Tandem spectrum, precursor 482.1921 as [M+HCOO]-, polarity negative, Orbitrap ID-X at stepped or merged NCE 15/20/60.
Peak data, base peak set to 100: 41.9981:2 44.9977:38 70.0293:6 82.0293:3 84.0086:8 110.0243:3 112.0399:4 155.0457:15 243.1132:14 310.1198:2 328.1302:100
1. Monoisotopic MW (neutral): 437.1951
2. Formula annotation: C24H27N3O5
3. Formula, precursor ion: C25H28N3O7-
4. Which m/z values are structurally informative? 41.9981 = cyanate
5. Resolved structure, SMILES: c12ccccc1CCN(C(=O)CNC(=O)C1CC(O)CN1C(=O)OCc1ccccc1)C2
